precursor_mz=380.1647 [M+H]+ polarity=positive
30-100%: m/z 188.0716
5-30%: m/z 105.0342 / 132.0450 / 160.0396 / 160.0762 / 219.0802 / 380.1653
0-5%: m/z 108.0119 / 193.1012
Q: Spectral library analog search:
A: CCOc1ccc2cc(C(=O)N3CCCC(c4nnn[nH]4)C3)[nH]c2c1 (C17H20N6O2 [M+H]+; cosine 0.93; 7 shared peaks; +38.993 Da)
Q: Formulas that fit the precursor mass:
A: C18H25N3O4S (+2.2 ppm), C15H29N3O4S2 (-6.7 ppm), C19H26NO5P (+6.8 ppm), C14H18F5N7 (+8.0 ppm), C15H27ClFN5OS (-9.1 ppm); 84 CHNOPSFCl formulas within 10 ppm
Q: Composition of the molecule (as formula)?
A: C18H25N3O4S
Q: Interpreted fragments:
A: 188.0716 C11H10NO2+, 160.0396 C9H6NO2+, 132.0450 C8H6NO+
Q: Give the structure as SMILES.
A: CCOc1ccc2cc(C(=O)N3CCC(CNS(C)(=O)=O)CC3)[nH]c2c1
Q: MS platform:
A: Bruker timsTOF Pro 2
Q: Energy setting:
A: 20/40/60 eV combined
Q: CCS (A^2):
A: 190.7
